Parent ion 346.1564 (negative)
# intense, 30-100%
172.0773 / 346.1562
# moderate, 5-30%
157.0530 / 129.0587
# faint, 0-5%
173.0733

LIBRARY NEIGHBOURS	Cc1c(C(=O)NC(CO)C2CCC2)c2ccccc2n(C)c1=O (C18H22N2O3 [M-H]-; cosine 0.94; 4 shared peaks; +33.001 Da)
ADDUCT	[M-H]-
FORMULA	C21H21N3O2
SMILES	Cc1c(C(=O)NCC2CC2c2cccnc2)c2ccccc2n(C)c1=O
INSTRUMENT	Bruker timsTOF Pro 2
COLLISION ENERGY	20/40/60 eV combined
CCS	189.6
